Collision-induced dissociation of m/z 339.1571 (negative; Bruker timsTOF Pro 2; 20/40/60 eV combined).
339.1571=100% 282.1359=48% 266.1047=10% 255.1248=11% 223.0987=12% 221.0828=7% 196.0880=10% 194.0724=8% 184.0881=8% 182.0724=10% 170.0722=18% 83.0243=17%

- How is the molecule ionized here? [M-H]-
- Possible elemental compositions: C17H20N6O2 (-1.2 ppm), C19H26F2OS (-8.4 ppm), C14H23F3N2O4 (+9.9 ppm); 46 CHNOPSFCl formulas within 10 ppm
- Molecular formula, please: C17H20N6O2
- State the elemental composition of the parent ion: C17H19N6O2-
- What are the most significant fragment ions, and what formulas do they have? 282.1359 C15H16N5O-; 255.1248 C14H15N4O-; 223.0987 C13H11N4-; 170.0722 C10H8N3-; 83.0243 C3H3N2O-
- Annotated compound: 3-{2-[(2S,4R)-4-methoxy-1-[(4-methyl-1,2,5-oxadiazol-3-yl)methyl]pyrrolidin-2-yl]-1H-imidazol-4-yl}pyridine
- What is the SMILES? COC1CC(c2nc(-c3cccnc3)c[nH]2)N(Cc2nonc2C)C1
